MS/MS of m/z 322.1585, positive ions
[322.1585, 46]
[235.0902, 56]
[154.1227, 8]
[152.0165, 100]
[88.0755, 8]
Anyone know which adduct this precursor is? [M+H]+. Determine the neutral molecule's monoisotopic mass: 321.1511. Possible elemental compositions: C10H22F3N3O5 (+0.2 ppm), C16H23N3O2S (+0.4 ppm), C13H24FN3O3S (-3.2 ppm); 15 CHNOPSFCl formulas within 5 ppm. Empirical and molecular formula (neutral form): C16H23N3O2S. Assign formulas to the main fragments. 235.0902 C12H15N2OS+, 154.1227 C9H16NO+, 152.0165 C7H6NOS+, 88.0755 C4H10NO+. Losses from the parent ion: C4H9NO (morpholine) to 235.0902. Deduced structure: O1CCN(C2(CNC(=O)c3cccnc3SC)CCC2)CC1. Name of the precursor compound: 2-(methylsulfanyl)-N-{[1-(morpholin-4-yl)cyclobutyl]methyl}pyridine-3-carboxamide. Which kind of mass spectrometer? Orbitrap ID-X. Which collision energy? NCE 30%.
